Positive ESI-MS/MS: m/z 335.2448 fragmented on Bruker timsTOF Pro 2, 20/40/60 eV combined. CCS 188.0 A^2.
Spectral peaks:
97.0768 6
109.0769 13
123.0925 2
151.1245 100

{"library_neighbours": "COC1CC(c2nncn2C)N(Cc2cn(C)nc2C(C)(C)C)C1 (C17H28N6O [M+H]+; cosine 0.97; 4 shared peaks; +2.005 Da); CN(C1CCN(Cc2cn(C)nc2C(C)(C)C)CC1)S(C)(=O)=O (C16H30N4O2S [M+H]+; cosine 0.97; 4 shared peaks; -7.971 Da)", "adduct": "[M+H]+", "formula": "C18H30N4O2", "fragments": "151.1245 C9H15N2+; 109.0769 C6H9N2+; 97.0768 C5H9N2+", "groups": "amide, tertiary amine, piperazine, pyrazole", "smiles": "Cn1cc(CN2CCN(C(=O)C3CCCO3)CC2)c(C(C)(C)C)n1"}
